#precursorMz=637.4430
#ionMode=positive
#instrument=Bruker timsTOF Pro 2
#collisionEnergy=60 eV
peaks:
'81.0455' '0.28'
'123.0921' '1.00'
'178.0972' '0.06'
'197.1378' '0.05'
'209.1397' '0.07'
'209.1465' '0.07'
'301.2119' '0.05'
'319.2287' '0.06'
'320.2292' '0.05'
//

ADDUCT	[2M+H]+
NEUTRAL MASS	318.2168
PRECURSOR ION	C32H53N12O2+
FRAGMENTS	209.1397 C10H17N4O+, 123.0921 C7H11N2+, 81.0455 C4H5N2+
FORMULA	C16H26N6O
RDBE	7
GROUPS	alcohol; tertiary amine; piperidine; imidazole
SMILES	CC(C)n1cncc1CN1CCCC(O)(Cc2nncn2C)C1
NAME	3-[(4-methyl-4H-1,2,4-triazol-3-yl)methyl]-1-{[1-(propan-2-yl)-1H-imidazol-5-yl]methyl}piperidin-3-ol
